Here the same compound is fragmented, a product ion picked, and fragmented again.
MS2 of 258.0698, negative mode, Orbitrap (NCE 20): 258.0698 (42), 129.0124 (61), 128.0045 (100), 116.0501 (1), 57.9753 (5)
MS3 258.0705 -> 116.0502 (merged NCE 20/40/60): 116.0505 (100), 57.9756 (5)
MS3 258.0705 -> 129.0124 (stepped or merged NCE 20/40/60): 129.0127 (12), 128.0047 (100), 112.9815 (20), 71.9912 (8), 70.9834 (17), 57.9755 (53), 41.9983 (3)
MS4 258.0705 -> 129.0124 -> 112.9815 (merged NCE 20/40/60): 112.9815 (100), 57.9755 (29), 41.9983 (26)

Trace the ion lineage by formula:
C13H12N3OS- -(C5H6N2OS)-> C8H6N-
C13H12N3OS- -(C9H7N)-> C4H5N2OS- -(CH4)-> C3HN2OS-
ADDUCT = [M-H]-
FORMULA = C13H13N3OS
SMILES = CN1C(=O)C(Cc2c[nH]c3ccccc23)NC1=S
NAME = Necrostatin-1
